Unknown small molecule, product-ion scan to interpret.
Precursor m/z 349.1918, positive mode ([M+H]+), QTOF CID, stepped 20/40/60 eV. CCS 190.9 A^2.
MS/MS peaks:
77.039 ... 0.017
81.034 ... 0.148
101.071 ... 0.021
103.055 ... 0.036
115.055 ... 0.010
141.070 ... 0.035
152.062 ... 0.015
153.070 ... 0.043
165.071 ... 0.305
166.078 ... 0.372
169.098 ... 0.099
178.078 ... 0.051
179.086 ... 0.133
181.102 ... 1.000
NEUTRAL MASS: 348.1838
FORMULA: C22H24N2O2
RDBE: 12
NAME: 2-[(1-{[1,1'-biphenyl]-4-yl}ethyl)amino]-N-[(furan-2-yl)methyl]-N-methylacetamide
SMILES: CC(NCC(=O)N(C)Cc1ccco1)c1ccc(-c2ccccc2)cc1
